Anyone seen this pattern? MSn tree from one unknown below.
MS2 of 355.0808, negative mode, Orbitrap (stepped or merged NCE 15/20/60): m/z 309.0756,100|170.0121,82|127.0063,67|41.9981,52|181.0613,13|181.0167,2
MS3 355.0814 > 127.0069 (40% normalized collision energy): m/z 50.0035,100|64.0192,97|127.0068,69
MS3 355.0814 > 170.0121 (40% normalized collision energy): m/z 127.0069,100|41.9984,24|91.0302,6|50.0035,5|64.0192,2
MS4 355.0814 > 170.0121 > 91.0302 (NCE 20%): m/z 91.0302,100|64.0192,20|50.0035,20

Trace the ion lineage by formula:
C14H16ClN4O5- -(C9H12N2O5)-> C5H4ClN2-
C14H16ClN4O5- -(C8H11NO4)-> C6H5ClN3O- -(CH2ClNO)-> C5H3N2-
ADDUCT: [M+HCOO]-
FORMULA: C13H15ClN4O3
SMILES: CC(C)N1C(=O)CC(NC(=O)Nc2cncc(Cl)c2)C1=O
